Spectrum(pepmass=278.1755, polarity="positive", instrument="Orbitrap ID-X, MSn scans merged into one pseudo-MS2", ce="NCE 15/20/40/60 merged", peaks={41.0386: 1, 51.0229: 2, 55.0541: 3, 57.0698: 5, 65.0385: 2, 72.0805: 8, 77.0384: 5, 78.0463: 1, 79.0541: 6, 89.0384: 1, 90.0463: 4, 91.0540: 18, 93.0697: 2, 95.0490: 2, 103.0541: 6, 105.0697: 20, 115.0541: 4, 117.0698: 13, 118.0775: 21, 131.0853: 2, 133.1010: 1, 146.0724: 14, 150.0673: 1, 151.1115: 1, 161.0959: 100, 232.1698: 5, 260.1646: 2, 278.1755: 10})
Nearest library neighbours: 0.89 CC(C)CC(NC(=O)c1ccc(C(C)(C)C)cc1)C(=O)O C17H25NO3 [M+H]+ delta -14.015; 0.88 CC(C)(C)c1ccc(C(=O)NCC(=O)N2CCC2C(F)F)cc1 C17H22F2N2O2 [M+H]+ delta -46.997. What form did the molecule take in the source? [M+H]+. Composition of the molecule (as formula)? C16H23NO3. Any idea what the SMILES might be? CC(C)C(NC(=O)c1ccc(C(C)(C)C)cc1)C(=O)O.
